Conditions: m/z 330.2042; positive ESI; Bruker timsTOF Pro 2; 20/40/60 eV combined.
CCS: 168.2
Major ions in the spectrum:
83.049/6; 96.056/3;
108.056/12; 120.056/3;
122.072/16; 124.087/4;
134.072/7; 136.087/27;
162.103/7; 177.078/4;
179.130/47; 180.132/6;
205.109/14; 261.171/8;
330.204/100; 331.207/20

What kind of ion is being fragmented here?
[M+H]+
Neutral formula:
C16H23N7O
Putative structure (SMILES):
CC(C)C(C(=O)N1CCCN(c2cccnn2)CC1)n1cncn1
Which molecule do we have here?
3-methyl-1-[4-(pyridazin-3-yl)-1,4-diazepan-1-yl]-2-(1H-1,2,4-triazol-1-yl)butan-1-one
